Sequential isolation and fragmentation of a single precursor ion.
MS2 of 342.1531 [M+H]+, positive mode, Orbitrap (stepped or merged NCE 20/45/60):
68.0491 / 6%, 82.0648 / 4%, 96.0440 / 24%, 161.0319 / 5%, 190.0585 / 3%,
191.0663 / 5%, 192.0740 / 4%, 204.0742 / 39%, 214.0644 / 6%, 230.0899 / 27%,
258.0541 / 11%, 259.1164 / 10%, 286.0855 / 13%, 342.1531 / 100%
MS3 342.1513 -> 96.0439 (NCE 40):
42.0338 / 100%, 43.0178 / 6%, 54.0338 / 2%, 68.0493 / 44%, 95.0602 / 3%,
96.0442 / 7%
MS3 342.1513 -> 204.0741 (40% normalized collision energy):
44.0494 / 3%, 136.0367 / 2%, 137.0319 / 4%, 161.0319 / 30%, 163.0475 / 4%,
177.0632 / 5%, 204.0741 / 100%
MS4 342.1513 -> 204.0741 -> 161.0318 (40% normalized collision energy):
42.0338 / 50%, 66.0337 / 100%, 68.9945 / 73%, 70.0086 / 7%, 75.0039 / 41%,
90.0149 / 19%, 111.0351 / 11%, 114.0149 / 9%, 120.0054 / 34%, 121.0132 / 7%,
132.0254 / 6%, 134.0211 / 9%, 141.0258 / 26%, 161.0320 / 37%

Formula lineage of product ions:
C15H19F3N5O+ -(C10H13F3N4)-> C5H6NO+
C15H19F3N5O+ -(C7H10N2O)-> C8H9F3N3+ -(C2H5N)-> C6H4F3N2+
FORMULA: C15H18F3N5O
NAME: 2-methyl-4-{4-[(3-methyl-1,2-oxazol-5-yl)methyl]piperazin-1-yl}-6-(trifluoromethyl)pyrimidine
SMILES: Cc1cc(CN2CCN(c3cc(C(F)(F)F)nc(C)n3)CC2)on1
